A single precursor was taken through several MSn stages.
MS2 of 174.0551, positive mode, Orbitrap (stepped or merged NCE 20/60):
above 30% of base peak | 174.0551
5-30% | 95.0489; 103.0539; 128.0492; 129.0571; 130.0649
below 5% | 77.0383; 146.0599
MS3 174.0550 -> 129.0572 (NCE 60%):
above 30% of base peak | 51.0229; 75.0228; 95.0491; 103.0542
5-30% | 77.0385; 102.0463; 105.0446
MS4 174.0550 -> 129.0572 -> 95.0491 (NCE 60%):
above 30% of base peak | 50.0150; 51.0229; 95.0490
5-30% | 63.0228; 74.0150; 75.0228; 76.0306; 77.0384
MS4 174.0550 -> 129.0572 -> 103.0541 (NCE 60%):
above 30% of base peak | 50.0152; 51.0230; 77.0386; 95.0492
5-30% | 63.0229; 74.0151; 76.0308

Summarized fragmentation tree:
C10H8NO2+ -(CHO2)-> C9H7N+ -(CN)-> C8H7+
In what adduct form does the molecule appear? [M+H]+. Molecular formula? C10H7NO2. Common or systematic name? Quinoline-6-carboxylic acid. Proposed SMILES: c1(C(=O)O)ccc2ncccc2c1.
